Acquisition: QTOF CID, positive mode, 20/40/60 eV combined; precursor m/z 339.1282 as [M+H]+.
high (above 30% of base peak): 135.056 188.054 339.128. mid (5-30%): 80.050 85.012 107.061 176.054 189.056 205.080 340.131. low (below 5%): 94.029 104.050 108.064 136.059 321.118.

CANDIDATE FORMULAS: C9H18F4N4O5 (-1.2 ppm), C18H18N4OS (+2.3 ppm), C23H15FN2 (-3.0 ppm), C10H14F4N8O (-5.2 ppm), C15H16F2N4O3 (+5.6 ppm); 70 CHNOPSFCl formulas within 10 ppm
FORMULA: C18H18N4OS
SMILES: c1ccc(-c2nc(CCNC(=O)c3cnc(C)nc3C)cs2)cc1
